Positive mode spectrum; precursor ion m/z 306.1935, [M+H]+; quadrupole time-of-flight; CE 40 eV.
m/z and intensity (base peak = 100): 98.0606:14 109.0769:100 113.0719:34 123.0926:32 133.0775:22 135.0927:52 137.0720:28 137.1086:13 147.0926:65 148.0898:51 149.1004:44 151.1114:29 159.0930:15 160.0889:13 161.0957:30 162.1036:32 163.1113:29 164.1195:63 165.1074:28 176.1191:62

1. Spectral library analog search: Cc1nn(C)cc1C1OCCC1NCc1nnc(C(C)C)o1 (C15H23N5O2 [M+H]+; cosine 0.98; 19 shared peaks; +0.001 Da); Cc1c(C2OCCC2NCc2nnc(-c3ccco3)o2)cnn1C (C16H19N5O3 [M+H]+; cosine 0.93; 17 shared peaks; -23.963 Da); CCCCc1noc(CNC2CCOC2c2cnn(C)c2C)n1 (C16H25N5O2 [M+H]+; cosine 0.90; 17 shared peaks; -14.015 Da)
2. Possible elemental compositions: C12H24FN5O3 (-0.3 ppm), C15H23N5O2 (+3.4 ppm), C10H21F2N9 (-8.4 ppm), C12H24F5N3 (-9.2 ppm); 12 CHNOPSFCl formulas within 10 ppm
3. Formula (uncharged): C15H23N5O2
4. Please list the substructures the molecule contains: secondary amine, pyrazole
5. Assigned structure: Cc1c(C2OCCC2NCc2nnc(C(C)C)o2)cnn1C
